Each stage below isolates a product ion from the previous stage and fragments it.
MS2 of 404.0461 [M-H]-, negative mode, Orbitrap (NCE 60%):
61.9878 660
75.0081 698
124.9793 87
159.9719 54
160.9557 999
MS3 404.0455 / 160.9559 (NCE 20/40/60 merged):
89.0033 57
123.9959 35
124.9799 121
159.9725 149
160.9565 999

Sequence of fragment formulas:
C20H16Cl2NO4-, minus C14H13NO3 gives C6H3Cl2O-
Which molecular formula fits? C20H17Cl2NO4. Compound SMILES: O=C(COc1ccc(Cl)cc1Cl)NCC(O)c1ccc(-c2ccco2)cc1. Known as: 2-(2,4-dichlorophenoxy)-N-{2-[4-(furan-2-yl)phenyl]-2-hydroxyethyl}acetamide.
